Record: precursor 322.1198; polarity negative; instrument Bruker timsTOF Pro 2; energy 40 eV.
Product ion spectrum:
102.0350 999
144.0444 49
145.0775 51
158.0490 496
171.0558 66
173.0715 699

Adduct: [M-H]-
Neutral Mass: 323.1270
Formula: C18H17N3O3
Rdbe: 12
Groups: amide; methoxy; benzene ring
Smiles: COc1ccc(NC(=O)Cc2nn(C)c(=O)c3ccccc23)cc1
